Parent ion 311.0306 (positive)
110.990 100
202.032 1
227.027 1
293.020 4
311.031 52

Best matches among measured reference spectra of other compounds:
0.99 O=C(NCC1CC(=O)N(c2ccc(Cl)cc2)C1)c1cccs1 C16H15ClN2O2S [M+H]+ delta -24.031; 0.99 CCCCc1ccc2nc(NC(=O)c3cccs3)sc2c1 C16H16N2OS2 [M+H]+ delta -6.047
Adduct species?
[M+H]+
Formula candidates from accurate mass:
C8H12ClN4O5P (-0.2 ppm), C16H10N2OS2 (-0.4 ppm), C7H16ClFN2O4S2 (+3.0 ppm), C10H13Cl2FN4S (+3.6 ppm), C9H7FN8S2 (+4.6 ppm); 43 CHNOPSFCl formulas within 5 ppm
What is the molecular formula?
C16H10N2OS2
Deduced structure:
O=C(Nc1nc2c(ccc3ccccc32)s1)c1cccs1
Instrument:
Orbitrap ID-X
CE:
merged NCE 20/30/60
